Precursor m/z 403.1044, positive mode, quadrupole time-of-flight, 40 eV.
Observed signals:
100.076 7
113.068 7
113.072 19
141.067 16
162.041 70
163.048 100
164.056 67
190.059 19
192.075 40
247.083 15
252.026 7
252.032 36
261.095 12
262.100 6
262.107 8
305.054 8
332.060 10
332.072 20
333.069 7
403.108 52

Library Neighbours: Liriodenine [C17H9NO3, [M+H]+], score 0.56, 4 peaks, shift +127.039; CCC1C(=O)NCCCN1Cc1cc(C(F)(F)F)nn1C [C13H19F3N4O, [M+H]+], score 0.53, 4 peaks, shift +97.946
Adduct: [M+Na]+
Candidate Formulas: C16H20N4O5S (-0.7 ppm), C16H23ClF2N2O2S (+3.9 ppm), C17H22ClN4O2P (-4.5 ppm); 150 CHNOPSFCl formulas within 10 ppm
Formula: C16H20N4O5S
Fragments: 252.032 C11H10NO4S+; 192.075 C7H11N3NaO2+; 163.048 C6H8N2NaO2+
Groups: amide, sulfonamide, benzene ring
Smiles: N(C)(CC(=O)Nc1cc(C)on1)C(=O)CN(C)S(=O)(=O)c1ccccc1
